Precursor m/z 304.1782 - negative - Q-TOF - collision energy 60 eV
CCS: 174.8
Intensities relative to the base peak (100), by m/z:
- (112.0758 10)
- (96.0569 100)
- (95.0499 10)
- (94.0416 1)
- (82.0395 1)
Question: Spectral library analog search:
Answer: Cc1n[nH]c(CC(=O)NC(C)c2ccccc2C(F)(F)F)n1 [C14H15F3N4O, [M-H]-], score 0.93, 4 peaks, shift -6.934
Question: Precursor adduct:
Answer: [M-H]-
Question: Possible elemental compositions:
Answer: C15H23N5O2 (+1.0 ppm), C10H24ClN9 (+3.8 ppm), C14H28ClN3O2 (-5.0 ppm), C10H23F4N5O (+5.3 ppm), C15H28FNO2S (+9.8 ppm); 10 CHNOPSFCl formulas within 10 ppm
Question: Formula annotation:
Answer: C15H23N5O2
Question: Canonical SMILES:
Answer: Cc1n[nH]c(CC(=O)NC2CC(NC(=O)C3CCCC3)C2)n1
